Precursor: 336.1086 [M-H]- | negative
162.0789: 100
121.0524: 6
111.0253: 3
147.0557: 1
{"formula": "C15H14F3N5O", "smiles": "Cc1nc(NCc2c(F)cccc2OC(F)F)c2cnn(C)c2n1", "name": "N-{[2-(difluoromethoxy)-6-fluorophenyl]methyl}-1,6-dimethyl-1H-pyrazolo[3,4-d]pyrimidin-4-amine", "instrument": "Bruker timsTOF Pro 2", "collision_energy": "40 eV", "ccs": "174.1"}
